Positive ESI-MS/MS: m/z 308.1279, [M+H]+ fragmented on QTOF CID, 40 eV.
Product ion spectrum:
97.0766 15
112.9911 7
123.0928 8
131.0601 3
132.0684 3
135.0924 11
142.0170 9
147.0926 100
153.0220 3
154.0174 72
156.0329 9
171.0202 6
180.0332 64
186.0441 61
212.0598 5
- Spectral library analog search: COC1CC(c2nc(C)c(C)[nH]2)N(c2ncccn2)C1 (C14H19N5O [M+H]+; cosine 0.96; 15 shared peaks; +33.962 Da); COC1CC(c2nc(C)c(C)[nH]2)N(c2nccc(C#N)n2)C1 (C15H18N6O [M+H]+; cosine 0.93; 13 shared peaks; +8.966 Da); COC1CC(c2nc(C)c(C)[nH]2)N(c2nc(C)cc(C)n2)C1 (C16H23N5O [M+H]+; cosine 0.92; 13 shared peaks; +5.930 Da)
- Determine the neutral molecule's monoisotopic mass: 307.1200
- Write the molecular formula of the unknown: C14H18ClN5O
- Double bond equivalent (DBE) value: 8
- Candidate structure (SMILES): COC1CC(c2nc(C)c(C)[nH]2)N(c2ncc(Cl)cn2)C1
